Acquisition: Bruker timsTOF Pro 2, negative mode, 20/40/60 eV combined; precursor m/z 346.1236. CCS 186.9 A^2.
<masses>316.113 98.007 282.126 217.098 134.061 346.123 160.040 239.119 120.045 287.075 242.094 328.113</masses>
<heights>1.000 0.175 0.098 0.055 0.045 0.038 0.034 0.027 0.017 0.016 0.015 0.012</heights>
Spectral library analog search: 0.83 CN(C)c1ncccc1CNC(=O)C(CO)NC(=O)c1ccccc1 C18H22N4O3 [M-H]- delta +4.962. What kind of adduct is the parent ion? [M-H]-. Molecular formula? C17H21N3O3S. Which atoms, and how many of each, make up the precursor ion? C17H20N3O3S-. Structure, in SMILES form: CCC(NC(=O)C(CO)NC(=O)c1ccccc1)c1nc(C)cs1.
